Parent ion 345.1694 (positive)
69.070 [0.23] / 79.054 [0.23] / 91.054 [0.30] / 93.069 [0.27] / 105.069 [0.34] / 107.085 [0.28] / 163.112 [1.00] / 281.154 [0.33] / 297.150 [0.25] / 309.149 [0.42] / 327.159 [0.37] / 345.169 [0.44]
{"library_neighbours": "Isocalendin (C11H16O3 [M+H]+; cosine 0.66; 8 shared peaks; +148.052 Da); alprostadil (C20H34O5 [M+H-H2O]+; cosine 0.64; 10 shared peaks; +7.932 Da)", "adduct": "[M+H-H2O]+", "formula": "C20H26O6", "class": "Prenol lipids", "np_class": "Terpenoids; Diterpenoids; Secokaurane diterpenoids", "smiles": "C=C1C(=O)C23CC1CC(O)C2C12COC(O)C1C(C)(C)CCC2OC3=O", "name": "Nodosin", "reported_from": "Isodon sculponeatus, Isodon japonicus, Isodon nervosus, among others", "instrument": "Orbitrap ID-X", "collision_energy": "NCE 20/30/60 merged"}
